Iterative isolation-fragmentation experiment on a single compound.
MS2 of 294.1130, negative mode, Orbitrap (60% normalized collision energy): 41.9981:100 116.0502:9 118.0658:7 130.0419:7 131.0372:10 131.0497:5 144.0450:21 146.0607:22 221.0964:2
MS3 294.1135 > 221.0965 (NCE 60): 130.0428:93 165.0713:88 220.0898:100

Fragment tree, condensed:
C18H16NO3- -(C2H3NO2)-> C16H13O-
- Precursor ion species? [M-H]-
- From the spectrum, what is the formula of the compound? C18H17NO3
- Can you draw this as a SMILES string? O=C(O)c1ccc(CCNC(=O)C2Cc3ccccc32)cc1
